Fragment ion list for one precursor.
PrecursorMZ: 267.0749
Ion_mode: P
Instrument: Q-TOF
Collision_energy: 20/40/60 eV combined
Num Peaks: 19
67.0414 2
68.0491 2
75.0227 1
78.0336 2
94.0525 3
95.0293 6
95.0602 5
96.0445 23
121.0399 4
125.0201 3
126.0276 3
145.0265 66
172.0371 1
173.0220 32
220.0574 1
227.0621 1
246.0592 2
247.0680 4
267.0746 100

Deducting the [M+H]+ adduct from the precursor gives 267.0749 - 1.0073 = 266.0676 Da.
Formula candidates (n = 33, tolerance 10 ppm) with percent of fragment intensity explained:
C10H10F4N2O2 -0.8 ppm, 95%
C13H9F3N2O +3.5 ppm, 98%
C10H13F3N2OS -9.2 ppm, 95%
Best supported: C13H9F3N2O, mass error +3.5 ppm, RDBE 9.
Candidate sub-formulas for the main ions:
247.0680 C13H9F2N2O+, loss of hydrogen fluoride (FH)
173.0220 C8H4F3O+, loss of C5H6N2
145.0265 C7H4F3+, loss of C6H6N2O
121.0399 C6H5N2O+, loss of C7H5F3
95.0602 C5H7N2+, loss of C8H3F3O
Product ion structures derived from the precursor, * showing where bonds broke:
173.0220 *C(=O)c1cccc(C(F)(F)F)c1
145.0265 *c1cccc(C(F)(F)F)c1
121.0399 *C(=O)Nc1cccnc1
95.0602 *Nc1cccnc1
Our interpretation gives N-(pyridin-3-yl)-3-(trifluoromethyl)benzamide (C13H9F3N2O): O=C(Nc1cccnc1)c1cccc(C(F)(F)F)c1
